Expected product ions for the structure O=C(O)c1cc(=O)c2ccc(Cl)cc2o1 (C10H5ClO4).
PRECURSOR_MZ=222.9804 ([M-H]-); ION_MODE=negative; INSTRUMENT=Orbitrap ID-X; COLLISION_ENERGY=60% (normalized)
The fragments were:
**large [> 30 %]** 75.023 115.018 [C8H3O-] 143.013 [C9H3O2-]
**medium [5–30 %]** 111.000 135.000 [C8H4Cl-] 178.990 [C9H4ClO2-]
**small [≤ 5 %]** 49.008 65.003 87.023 124.979
